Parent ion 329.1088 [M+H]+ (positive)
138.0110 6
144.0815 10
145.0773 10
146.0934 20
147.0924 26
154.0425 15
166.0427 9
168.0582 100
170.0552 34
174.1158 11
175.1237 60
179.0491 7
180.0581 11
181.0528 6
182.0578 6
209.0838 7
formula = C15H21ClN2O2S
smiles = CC1(S(=O)(=O)N2CCCN(c3ccccc3Cl)CC2)CC1
instrument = Bruker timsTOF Pro 2
collision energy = 40 eV
ccs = 167.6
